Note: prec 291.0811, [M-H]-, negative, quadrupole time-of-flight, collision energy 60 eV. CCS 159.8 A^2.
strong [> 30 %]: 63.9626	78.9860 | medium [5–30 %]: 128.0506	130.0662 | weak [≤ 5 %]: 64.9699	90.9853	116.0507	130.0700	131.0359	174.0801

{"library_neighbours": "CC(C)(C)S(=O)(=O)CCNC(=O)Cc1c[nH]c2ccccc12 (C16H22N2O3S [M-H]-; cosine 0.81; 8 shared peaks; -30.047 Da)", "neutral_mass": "292.0882", "formula": "C14H16N2O3S", "precursor_ion": "C14H15N2O3S-", "rdbe": "8", "smiles": "c1(CC(=O)N2CCS(=O)(=O)CC2)c[nH]c2ccccc12"}
